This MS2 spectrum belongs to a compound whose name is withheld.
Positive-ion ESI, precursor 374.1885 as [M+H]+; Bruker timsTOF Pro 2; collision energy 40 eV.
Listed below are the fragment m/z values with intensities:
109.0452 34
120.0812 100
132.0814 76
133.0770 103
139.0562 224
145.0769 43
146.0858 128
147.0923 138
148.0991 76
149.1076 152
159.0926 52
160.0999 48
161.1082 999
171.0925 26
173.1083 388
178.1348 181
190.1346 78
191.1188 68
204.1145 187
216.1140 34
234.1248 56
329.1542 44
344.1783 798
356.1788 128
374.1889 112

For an [M+H]+ ion, the uncharged species has mass 374.1885 - 1.0073 = 373.1812 Da.
10 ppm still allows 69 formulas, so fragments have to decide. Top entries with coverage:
C13H24FN9OS +1.0 ppm, 100%
C20H24FN3O3 +2.8 ppm, 100%
C20H27N3O2S -3.1 ppm, 100%
Candidates C20H24FN3O3 and C20H27N3O2S explain the spectrum equally; C20H24FN3O3 is correct (+2.8 ppm, RDBE 10).
Observed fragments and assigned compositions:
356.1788 C20H23FN3O2+, loss of water (H2O)
344.1783 C19H23FN3O2+, loss of formaldehyde (CH2O)
160.0999 C10H12N2+, loss of C10H13FNO3
149.1076 C9H13N2+, loss of C11H12FNO3
148.0991 C9H12N2+, loss of C11H13FNO3
139.0562 C8H8FO+, loss of C12H17N3O2
120.0812 C8H10N+, loss of C12H15FN2O3
109.0452 C7H6F+, loss of C13H19N3O3; fluorobenzyl
Substructure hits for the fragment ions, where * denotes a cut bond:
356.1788 *CCC1(CC*)c2ncn(C)c2CCN1C(=O)Cc1cc(F)ccc1OC
344.1783 *c1ccc(F)cc1CC(=O)N1CCc2c(ncn2C)C12CCOCC2
139.0562 *Cc1cc(F)ccc1OC
109.0452 *Cc1cc(F)ccc1*
Verdict: COc1ccc(F)cc1CC(=O)N1CCc2c(ncn2C)C12CCOCC2 (formula C20H24FN3O3).
